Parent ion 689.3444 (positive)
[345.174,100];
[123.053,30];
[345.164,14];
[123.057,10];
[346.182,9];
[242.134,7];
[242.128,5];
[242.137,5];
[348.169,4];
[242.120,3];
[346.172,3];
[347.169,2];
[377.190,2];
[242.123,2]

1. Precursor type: [2M+H]+
2. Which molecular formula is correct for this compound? C18H24N4OS
3. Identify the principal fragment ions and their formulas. 345.174 C18H25N4OS+, 242.128 C14H16N3O+, 123.053 C6H7N2O+
4. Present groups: amide; tertiary amine; thioether; benzene ring; pyrazole
5. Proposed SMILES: O=C(Nc1cc(CN2CCSCC2)ccc1C)c1cnn(C)c1C
6. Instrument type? Bruker timsTOF Pro 2
7. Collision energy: 20/40/60 eV combined
